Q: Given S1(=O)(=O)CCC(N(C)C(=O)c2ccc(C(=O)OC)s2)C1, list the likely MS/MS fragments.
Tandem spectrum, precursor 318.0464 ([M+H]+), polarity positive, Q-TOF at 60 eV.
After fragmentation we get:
low (<5%) at m/z 85.011 [C4H5S+]; 84.974 [C3HOS+]; 68.980 [C3HS+]; 69.987 [C3H2S+]; 97.010 [C5H5S+]; 81.987 [C4H2S+]; 82.996 [C4H3S+].
mid (5-30%) at m/z 141.001 [C6H5O2S+]; 110.990 [C5H3OS+]; 113.007 [C5H5OS+]; 125.978 [C5H2O2S+]; 170.992; 192.064; 109.982 [C5H2OS+].
high (>30%) at m/z 168.996 [C7H5O3S+]; 97.983 [C4H2OS+].
